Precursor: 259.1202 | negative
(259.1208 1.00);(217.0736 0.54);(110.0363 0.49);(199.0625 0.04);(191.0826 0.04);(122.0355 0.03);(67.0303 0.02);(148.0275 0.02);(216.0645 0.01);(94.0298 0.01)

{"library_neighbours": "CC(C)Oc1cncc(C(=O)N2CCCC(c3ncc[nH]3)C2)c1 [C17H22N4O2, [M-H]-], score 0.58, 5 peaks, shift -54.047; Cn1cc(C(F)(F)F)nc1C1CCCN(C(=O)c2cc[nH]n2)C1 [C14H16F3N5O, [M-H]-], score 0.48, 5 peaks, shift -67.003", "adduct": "[M-H]-", "candidate_formulas": "C13H16N4O2 (+0.6 ppm), C13H24OS2 (+2.4 ppm), C10H20ClF3N2 (+2.9 ppm), C8H16F4N4O (+5.6 ppm), C7H18F2N4O4 (-8.2 ppm); 12 CHNOPSFCl formulas within 10 ppm", "formula": "C13H16N4O2", "fragments": "217.0736 C10H9N4O2-; 199.0625 C10H7N4O-; 191.0826 C10H11N2O2-; 122.0355 C5H4N3O-; 110.0363 C4H4N3O-", "smiles": "CC(C)Oc1ncccc1CNC(=O)c1cc[nH]n1", "name": "N-{[2-(propan-2-yloxy)pyridin-3-yl]methyl}-1H-pyrazole-3-carboxamide", "instrument": "Bruker timsTOF Pro 2", "collision_energy": "20 eV", "ccs": "168.0"}
